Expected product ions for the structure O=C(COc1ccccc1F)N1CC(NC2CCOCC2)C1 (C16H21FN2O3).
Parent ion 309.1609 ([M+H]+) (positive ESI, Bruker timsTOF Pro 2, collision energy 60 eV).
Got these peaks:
peak_list = [(67.0544,25),(75.0233,23),(77.0387,95),(79.0544,28),(91.0541,41),(94.0653,23),(95.0294,100),(97.0454,76),(106.0652,58),(116.0499,56),(125.0395,37),(134.0602,68)]
Ion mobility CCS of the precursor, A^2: 171.1
